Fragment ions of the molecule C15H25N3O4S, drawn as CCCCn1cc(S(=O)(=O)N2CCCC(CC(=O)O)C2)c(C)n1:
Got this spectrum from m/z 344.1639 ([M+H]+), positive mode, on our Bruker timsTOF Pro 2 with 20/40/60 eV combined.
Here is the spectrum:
95.0611   0.06 (C5H7N2+)
126.0923   0.43 (C7H12NO+)
139.1237   0.10 (C8H15N2+)
145.0077   0.22 (C4H5N2O2S+)
201.0699   1.00 (C8H13N2O2S+)
203.0664   0.06
326.1536   0.46 (C15H24N3O3S+)
344.1642   0.43 (C15H26N3O4S+)
Ion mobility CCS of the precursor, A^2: 178.6
